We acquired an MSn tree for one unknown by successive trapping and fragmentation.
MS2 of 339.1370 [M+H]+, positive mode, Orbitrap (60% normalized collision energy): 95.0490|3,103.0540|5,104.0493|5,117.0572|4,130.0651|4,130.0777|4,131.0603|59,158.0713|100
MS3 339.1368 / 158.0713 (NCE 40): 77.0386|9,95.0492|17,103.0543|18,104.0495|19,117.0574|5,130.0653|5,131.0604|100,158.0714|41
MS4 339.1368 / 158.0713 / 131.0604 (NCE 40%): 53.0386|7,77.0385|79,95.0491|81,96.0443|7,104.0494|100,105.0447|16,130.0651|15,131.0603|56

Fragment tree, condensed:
C19H20ClN4+, minus C10H12ClN gives C9H8N3+, minus CHN gives C8H7N2+
Formula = C19H19ClN4
Smiles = Clc1cccc(C2(CNC(c3ccccc3)c3ncn[nH]3)CC2)c1
Name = {[1-(3-chlorophenyl)cyclopropyl]methyl}[phenyl(4H-1,2,4-triazol-3-yl)methyl]amine
